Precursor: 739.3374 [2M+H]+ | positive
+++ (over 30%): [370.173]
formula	C21H21F2N3O
instrument	Bruker timsTOF Pro 2
collision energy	40 eV
ccs	270.1
